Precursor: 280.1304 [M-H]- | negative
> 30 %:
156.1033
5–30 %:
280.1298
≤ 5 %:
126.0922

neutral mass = 281.1376
candidate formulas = C13H19N3O4 (+0.4 ppm), C14H20FN3S (+5.3 ppm), C11H24NO5P (-5.5 ppm), C9H15N9O2 (+10.0 ppm); 17 CHNOPSFCl formulas within 10 ppm
formula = C13H19N3O4
fragments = 156.1033 C8H14NO2-
name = 2-{3-[2-(oxan-4-yl)propanamido]-1H-pyrazol-1-yl}acetic acid
smiles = CC(C(=O)Nc1ccn(CC(=O)O)n1)C1CCOCC1
instrument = Bruker timsTOF Pro 2
collision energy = 20 eV
ccs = 171.8
